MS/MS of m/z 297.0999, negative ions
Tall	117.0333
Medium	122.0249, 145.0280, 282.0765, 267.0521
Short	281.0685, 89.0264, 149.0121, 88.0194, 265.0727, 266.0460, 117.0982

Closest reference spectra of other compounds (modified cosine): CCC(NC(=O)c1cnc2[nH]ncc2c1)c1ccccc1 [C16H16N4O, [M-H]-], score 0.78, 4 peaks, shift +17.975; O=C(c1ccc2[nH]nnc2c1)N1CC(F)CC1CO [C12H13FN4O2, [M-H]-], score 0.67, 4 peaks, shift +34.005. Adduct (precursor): [M-H]-. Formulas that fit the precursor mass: C15H14N4O3 (+2.0 ppm), C12H21ClF2N2S (-3.4 ppm), C7H19ClN8OS (-6.5 ppm), C9H19ClN4O5 (+9.3 ppm); 37 CHNOPSFCl formulas within 10 ppm. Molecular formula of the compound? C15H14N4O3. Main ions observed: 282.0765 C14H10N4O3-; 267.0521 C13H7N4O3-; 117.0333 C8H5O-. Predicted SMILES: COc1ccc(NC(=O)c2ccc3[nH]nnc3c2)c(OC)c1. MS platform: Bruker timsTOF Pro 2. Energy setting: 40 eV. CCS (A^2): 177.0.
